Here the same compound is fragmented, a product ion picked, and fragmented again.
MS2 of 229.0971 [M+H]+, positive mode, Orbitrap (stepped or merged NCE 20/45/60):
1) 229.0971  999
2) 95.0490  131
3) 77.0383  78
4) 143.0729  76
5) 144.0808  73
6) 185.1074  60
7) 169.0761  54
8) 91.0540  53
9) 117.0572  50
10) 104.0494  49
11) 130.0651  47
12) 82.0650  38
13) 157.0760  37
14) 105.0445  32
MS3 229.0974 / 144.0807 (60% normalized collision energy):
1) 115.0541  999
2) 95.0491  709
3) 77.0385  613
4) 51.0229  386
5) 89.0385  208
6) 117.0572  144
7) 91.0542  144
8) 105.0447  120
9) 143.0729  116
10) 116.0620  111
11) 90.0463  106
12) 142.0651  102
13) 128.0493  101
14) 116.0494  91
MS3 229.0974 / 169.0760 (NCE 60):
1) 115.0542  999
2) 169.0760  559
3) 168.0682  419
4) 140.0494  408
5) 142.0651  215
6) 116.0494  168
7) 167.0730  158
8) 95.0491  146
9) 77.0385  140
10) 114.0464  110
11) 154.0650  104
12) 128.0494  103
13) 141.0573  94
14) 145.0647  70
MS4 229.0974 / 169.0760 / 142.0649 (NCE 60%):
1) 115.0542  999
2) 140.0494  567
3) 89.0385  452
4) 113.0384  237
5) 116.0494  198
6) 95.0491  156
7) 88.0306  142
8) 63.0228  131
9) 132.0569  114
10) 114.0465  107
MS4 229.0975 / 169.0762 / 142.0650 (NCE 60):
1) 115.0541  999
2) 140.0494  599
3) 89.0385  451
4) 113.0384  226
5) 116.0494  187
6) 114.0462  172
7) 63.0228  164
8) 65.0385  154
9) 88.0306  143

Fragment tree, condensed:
C13H13N2O2+, minus C2H4O2 gives C11H9N2+, minus CHN gives C10H8N+
C13H13N2O2+, minus C2H4O2 gives C11H9N2+, minus CHN gives C10H8N+
{"formula": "C13H12N2O2", "smiles": "O=C(O)c1cnn(-c2ccccc2)c1C1CC1"}
